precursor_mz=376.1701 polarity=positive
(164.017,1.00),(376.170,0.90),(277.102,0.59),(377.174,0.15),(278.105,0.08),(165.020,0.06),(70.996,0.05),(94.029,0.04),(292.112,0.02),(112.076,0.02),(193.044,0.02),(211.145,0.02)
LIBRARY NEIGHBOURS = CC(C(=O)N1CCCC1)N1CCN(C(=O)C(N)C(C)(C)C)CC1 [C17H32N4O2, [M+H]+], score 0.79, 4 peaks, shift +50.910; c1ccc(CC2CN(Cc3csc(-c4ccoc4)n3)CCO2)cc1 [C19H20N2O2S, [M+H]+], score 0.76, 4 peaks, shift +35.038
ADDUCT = [M+H]+
FORMULA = C19H25N3O3S
FRAGMENTS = 277.102 C14H17N2O2S+, 164.017 C8H6NOS+
SMILES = O=C(CN(Cc1csc(-c2ccoc2)n1)CC1CCCO1)N1CCCC1
INSTRUMENT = Bruker timsTOF Pro 2
COLLISION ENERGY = 20/40/60 eV combined
CCS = 187.0
